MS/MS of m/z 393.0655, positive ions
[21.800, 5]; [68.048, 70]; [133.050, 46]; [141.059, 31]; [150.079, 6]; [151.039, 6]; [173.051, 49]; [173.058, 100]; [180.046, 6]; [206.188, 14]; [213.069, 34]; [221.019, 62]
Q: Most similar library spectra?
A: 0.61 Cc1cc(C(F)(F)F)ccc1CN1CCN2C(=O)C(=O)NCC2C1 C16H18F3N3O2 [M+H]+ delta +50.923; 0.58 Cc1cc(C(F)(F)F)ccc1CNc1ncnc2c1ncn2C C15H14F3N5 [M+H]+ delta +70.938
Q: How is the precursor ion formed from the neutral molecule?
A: [M+H]+
Q: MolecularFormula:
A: C16H16ClF3N2O2S
Q: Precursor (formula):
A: C16H17ClF3N2O2S+
Q: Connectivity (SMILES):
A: CC(NCc1ccc(S(N)(=O)=O)c(Cl)c1)c1cccc(C(F)(F)F)c1
Q: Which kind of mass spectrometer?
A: Bruker timsTOF Pro 2
Q: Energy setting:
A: stepped 20/40/60 eV
Q: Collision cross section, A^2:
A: 203.1
